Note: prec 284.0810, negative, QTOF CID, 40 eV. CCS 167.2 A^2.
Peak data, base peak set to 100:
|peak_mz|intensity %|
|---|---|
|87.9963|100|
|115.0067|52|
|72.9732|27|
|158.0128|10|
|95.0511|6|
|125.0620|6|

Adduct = [M-H]-
Precursor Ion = C12H15ClN3O3-
Formula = C12H16ClN3O3
Rdbe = 6
Smiles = Cn1ncc(Cl)c1C(=O)NCC(CC1CC1)C(=O)O
Name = 3-[(4-chloro-1-methyl-1H-pyrazol-5-yl)formamido]-2-(cyclopropylmethyl)propanoic acid
